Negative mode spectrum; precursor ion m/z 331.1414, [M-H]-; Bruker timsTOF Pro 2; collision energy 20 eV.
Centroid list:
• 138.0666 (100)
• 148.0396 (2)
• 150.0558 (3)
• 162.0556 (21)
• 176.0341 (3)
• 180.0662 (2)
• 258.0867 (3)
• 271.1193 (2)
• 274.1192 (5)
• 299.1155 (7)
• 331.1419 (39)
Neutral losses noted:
CH4O (methanol) to 299.1155
Write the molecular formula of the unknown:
C16H20N4O4
Candidate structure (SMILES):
COc1cc(CNC(=O)Cn2cc(C)cn2)ccc1OCC(N)=O
